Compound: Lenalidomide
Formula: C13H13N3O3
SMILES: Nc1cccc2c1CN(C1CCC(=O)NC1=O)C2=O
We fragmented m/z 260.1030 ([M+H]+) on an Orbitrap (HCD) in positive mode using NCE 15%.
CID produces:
LARGE | 149.071 [C8H9N2O+]
MEDIUM | 260.104 [C13H14N3O3+]	215.082 [C12H11N2O2+]
SMALL | 232.109 [C12H14N3O2+]	187.087 [C11H11N2O+]
